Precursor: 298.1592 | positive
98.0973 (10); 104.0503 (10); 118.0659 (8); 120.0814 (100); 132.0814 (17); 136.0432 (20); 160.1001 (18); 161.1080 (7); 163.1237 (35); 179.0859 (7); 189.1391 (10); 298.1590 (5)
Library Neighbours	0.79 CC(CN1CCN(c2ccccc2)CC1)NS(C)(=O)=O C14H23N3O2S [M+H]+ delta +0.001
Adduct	[M+H]+
Neutral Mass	297.1511
Candidate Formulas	C14H23N3O2S (+2.8 ppm), C10H23N3O7 (-5.6 ppm), C9H24ClN7S (+5.7 ppm); 20 CHNOPSFCl formulas within 10 ppm
Formula	C14H23N3O2S
Groups	tertiary amine, aniline nitrogen, sulfonamide, benzene ring, piperazine
Name	N-[2-(4-phenylpiperazin-1-yl)propyl]methanesulfonamide
Smiles	CC(CNS(C)(=O)=O)N1CCN(c2ccccc2)CC1
Instrument	Bruker timsTOF Pro 2
Collision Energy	40 eV
Ccs	166.4
